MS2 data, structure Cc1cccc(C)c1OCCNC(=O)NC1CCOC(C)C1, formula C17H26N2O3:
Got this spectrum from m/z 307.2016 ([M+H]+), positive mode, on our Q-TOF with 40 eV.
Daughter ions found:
intense, above 30% of base peak at m/z 81.071; 87.056; 185.129.
moderate, 5-30% at m/z 79.055; 99.056; 99.081; 105.071; 113.072; 116.108; 121.065; 123.081; 166.123.
Collision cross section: 177.3
